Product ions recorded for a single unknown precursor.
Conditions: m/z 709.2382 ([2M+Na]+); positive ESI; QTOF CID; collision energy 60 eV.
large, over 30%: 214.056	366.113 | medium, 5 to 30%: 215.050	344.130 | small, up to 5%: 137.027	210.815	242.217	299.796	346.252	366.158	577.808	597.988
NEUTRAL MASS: 343.1242
FORMULA: C19H21NO3S
GROUPS: amide, sulfone, benzene ring
SMILES: Cc1ccc(S(C)(=O)=O)cc1C(=O)NC1(C)Cc2ccccc2C1
